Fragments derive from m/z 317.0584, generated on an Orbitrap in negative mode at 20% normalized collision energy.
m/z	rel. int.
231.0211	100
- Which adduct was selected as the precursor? [M-H]-
- Elemental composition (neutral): C17H15ClO4
- Suggested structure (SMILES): CC(C)(Oc1ccc(C(=O)c2ccc(Cl)cc2)cc1)C(=O)O
- What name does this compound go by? Fenofibric acid
